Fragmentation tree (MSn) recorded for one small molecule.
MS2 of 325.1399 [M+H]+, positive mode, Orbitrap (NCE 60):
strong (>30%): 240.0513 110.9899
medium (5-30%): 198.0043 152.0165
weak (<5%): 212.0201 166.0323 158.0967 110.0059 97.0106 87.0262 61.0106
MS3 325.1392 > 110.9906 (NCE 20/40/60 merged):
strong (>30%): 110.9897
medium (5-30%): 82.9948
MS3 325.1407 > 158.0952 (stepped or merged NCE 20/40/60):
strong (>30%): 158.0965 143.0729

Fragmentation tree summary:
C16H25N2OS2+ -(C11H22N2S)-> C5H3OS+
1. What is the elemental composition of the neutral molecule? C16H24N2OS2
2. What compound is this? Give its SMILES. C1CCCN(CC2CSCCCN2C(=O)c2cccs2)C1
